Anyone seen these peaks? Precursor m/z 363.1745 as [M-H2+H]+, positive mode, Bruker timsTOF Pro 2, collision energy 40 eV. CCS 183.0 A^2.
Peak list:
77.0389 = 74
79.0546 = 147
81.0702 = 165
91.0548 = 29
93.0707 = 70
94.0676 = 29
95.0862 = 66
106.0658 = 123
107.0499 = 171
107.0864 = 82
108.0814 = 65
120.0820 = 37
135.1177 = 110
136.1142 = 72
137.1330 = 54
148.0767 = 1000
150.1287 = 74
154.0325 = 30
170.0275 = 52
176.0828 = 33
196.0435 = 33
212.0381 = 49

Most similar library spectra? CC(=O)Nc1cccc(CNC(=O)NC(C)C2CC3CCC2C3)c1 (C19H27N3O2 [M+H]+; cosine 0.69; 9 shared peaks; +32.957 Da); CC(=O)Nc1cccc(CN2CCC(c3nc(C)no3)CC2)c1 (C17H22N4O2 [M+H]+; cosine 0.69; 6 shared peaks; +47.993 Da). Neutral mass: 364.1821. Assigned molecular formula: C19H28N2O3S. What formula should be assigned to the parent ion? C19H27N2O3S+. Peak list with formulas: 148.0767 C9H10NO+, 135.1177 C10H15+, 106.0658 C7H8N+, 81.0702 C6H9+, 79.0546 C6H7+. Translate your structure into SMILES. CC(=O)Nc1cc(S(=O)(=O)NC2C3(C)CCC(C3)C2(C)C)ccc1C. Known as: N-[2-methyl-5-({1,3,3-trimethylbicyclo[2.2.1]heptan-2-yl}sulfamoyl)phenyl]acetamide.
